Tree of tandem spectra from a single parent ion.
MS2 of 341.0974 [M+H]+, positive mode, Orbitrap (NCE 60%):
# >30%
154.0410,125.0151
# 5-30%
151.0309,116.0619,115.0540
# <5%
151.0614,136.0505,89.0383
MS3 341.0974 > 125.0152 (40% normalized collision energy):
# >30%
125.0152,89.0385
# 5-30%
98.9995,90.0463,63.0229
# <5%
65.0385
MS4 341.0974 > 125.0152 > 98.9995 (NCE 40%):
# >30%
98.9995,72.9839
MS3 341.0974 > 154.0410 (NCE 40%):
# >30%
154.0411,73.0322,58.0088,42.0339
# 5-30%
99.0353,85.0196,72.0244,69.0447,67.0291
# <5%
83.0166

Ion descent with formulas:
C15H16ClF2N4O+ -(C8H10F2N4O)-> C7H6Cl+ -(C2H2)-> C5H4Cl+
C15H16ClF2N4O+ -(C9H11ClFN)-> C6H5FN3O+
Question: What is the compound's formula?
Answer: C15H15ClF2N4O
Question: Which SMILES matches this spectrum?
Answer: Cn1ncc(NC(=O)N2CC(c3ccc(Cl)cc3)C2)c1C(F)F
